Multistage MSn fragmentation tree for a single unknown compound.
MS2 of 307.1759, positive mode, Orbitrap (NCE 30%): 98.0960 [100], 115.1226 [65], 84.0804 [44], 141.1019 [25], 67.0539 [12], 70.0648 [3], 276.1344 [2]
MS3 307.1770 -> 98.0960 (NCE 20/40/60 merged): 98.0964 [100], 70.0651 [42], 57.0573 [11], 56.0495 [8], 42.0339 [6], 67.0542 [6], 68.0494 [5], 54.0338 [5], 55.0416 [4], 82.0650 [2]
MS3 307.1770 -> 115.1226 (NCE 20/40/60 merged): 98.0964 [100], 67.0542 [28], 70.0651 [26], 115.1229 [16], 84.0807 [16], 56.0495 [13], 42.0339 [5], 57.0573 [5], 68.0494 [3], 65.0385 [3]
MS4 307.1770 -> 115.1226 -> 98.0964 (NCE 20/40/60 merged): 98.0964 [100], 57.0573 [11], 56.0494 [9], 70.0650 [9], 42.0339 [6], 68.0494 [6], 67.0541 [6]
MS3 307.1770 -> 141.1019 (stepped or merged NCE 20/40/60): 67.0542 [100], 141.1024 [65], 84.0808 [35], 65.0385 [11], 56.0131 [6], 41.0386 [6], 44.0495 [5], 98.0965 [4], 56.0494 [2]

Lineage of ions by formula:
C15H23N4O3+ -(C9H11N3O3)-> C6H12N+
C15H23N4O3+ -(C9H8N2O3)-> C6H15N2+ -(H3N)-> C6H12N+
C15H23N4O3+ -(C8H10N2O2)-> C7H13N2O+
Ion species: [M+H]+. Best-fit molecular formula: C15H22N4O3. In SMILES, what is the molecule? N(C(=O)NCC1(NC)CCC1)c1cccc(NC(=O)OC)c1.
